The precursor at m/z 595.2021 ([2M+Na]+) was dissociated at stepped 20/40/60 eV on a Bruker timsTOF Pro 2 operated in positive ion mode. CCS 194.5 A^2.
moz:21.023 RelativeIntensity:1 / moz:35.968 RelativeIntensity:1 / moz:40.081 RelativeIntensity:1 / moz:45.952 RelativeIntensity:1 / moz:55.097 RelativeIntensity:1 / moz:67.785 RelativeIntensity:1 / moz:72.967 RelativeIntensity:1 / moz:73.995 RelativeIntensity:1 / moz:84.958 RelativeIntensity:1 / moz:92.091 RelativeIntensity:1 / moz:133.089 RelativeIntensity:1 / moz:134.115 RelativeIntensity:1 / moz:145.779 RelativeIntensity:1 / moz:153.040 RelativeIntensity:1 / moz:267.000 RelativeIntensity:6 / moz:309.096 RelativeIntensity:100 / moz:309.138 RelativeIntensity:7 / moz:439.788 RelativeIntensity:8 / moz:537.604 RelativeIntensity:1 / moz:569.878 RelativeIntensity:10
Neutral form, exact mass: 286.1066
So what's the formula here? C14H14N4O3
Calculated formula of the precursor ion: C28H28N8NaO6+
Formula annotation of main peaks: 309.096 C14H14N4NaO3+
rdbe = 10
Putative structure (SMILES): C1CCN(c2cccnc2)C(=O)C1NC(=O)c1ccon1
